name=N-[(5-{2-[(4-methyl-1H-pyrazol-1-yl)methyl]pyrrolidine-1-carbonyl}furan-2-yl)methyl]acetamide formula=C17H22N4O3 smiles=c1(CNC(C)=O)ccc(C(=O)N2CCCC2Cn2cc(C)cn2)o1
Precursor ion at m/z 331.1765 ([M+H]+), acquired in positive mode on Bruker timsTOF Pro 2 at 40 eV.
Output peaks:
(81.0334 5) C5H5O+; (96.0445 26) C5H6NO+; (97.0285 6) C5H5O2+; (112.0761 6) C6H10NO+; (124.0397 7) C6H6NO2+; (166.0506 100) C8H8NO3+; (249.1241 88) C13H17N2O3+
Collision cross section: 178.3
